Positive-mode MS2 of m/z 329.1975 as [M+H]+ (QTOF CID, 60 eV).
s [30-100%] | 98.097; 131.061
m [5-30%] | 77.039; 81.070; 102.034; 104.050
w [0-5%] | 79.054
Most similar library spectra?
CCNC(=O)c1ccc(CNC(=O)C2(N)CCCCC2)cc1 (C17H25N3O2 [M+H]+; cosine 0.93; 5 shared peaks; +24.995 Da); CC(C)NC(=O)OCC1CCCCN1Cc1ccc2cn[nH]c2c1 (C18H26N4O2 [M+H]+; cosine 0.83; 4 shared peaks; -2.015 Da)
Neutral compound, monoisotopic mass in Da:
328.1899
What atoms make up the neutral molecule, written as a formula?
C18H24N4O2
Hallmark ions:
77.039 = phenyl
Please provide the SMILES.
N(C(=O)CNc1ccc(C#N)cc1)C1(C(=O)NCC)CCCCC1
